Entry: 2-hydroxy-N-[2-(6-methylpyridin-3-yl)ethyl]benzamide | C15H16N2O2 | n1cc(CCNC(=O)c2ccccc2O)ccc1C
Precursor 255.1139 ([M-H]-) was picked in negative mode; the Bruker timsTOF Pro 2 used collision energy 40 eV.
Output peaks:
{"mzs": [118.029, 93.034, 136.040, 91.018, 106.066],
 "intensities": [100, 53, 35, 23, 12],
 "annotation": ["C7H4NO-", "C6H5O-", "C7H6NO2-", "C6H3O-", "C7H8N-"]}
CCS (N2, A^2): 163.6
